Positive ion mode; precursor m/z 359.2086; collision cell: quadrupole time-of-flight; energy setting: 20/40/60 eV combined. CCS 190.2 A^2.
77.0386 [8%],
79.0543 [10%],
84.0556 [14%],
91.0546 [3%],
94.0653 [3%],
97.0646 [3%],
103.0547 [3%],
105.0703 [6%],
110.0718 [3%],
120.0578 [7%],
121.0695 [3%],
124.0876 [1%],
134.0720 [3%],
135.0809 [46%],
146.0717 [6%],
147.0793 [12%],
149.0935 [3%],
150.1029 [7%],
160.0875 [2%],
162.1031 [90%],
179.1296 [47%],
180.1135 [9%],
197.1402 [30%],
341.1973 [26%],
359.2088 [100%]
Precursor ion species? [M+H]+. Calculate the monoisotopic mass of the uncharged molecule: 358.2005. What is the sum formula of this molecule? C19H26N4O3. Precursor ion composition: C19H27N4O3+. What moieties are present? amide; alcohol; methoxy; benzene ring. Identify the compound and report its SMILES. COc1cc(CC(=O)NCC2CC(c3nncn3C)CC2O)ccc1C.
